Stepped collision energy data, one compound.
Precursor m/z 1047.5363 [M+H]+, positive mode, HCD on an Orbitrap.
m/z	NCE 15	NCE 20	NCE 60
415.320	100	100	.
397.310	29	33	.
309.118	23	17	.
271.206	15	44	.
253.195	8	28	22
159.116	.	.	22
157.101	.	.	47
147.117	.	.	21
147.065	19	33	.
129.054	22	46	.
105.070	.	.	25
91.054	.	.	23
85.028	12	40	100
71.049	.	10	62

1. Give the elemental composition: C51H82O22
2. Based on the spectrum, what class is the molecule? Steroids and steroid derivatives
3. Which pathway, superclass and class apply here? Terpenoids > Steroids
4. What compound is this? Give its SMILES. CC1=C(CCC(C)COC2OC(CO)C(O)C(O)C2O)OC2CC3C4CC=C5CC(OC6OC(CO)C(O)C(OC7OC(CO)C(O)C(O)C7O)C6OC6OC(C)C(O)C(O)C6O)CCC5(C)C4CCC3(C)C12
5. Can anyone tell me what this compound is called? Pseudoprotogracillin
6. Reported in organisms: Dioscorea futschauensis
